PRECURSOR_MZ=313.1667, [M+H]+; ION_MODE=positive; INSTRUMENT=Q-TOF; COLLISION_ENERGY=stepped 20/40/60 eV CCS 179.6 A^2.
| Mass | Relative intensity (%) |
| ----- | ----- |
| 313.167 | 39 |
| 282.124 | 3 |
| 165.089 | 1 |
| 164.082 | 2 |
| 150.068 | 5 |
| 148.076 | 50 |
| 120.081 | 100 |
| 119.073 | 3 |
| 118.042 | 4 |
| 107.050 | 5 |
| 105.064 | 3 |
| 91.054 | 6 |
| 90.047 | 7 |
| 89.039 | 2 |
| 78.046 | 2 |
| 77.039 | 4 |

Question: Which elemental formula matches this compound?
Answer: C17H20N4O2
Question: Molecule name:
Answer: 4-{[cyclopropyl(4-methoxypyrimidin-2-yl)amino]methyl}-N-methylbenzamide
Question: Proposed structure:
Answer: CNC(=O)c1ccc(CN(c2nccc(OC)n2)C2CC2)cc1
